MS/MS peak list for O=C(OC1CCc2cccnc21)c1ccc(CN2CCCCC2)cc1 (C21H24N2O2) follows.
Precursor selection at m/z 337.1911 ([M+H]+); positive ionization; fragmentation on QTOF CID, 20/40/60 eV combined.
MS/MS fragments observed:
(77.0384, 16) <C6H5+>
(91.0543, 60) <C7H7+>
(107.0502, 29) <C7H7O+>
(117.0573, 11) <C8H7N+>
(118.0660, 100) <C8H8N+>
(119.0478, 16) <C8H7O+>
(129.0708, 14) <C10H9+>
(135.0446, 51) <C8H7O2+>
(337.1915, 5) <C21H25N2O2+>
